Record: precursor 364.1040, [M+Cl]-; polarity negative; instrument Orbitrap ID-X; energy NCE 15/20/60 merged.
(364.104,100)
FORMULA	C15H18F3N3O2
